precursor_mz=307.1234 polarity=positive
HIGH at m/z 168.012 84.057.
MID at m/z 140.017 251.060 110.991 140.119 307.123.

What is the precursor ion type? [M+H]+
Molecular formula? C14H18N4O2S
Note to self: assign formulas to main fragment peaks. 251.060 C10H11N4O2S+, 168.012 C7H6NO2S+, 140.017 C6H6NOS+, 110.991 C5H3OS+, 84.057 C3H6N3+
Degrees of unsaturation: 8
What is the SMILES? CC(C)(C)n1cc(NC(=O)CNC(=O)c2ccsc2)cn1
MS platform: Bruker timsTOF Pro 2
Which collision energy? 20 eV
Collision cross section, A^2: 180.5
